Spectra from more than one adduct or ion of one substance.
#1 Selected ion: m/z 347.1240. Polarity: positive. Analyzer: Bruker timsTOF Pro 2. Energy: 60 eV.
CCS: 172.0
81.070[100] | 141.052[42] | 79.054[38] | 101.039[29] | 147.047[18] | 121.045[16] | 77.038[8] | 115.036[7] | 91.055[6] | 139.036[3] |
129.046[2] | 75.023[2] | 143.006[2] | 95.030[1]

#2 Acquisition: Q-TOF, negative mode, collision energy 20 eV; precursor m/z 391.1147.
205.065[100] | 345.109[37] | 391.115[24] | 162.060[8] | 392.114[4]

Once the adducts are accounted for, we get 346.1167 from 347.1240 as [M+H]+; 346.1165 from 391.1147 as [M+HCOO]-.
{"formula": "C15H20F2N2O3S", "fragments": "from the [M+HCOO]- precursor, 345.109 C15H19F2N2O3S-, 205.065 C7H13N2O3S-, 162.060 C6H12NO2S-", "smiles": "O=C(NCCc1ccc(F)c(F)c1)NCC1CCS(=O)(=O)CC1"}
